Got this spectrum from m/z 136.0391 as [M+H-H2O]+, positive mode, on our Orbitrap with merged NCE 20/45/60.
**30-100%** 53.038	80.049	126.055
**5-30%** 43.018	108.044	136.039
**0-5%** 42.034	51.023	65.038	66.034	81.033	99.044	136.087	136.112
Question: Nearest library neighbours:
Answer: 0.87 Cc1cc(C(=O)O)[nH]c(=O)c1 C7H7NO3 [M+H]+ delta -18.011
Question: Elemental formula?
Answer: C7H7NO3
Question: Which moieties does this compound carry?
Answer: carboxylic acid; pyridine
Question: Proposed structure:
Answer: Cc1ccc(C(=O)O)c(=O)[nH]1
Question: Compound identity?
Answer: 2-Hydroxy-6-methylnicotinic acid
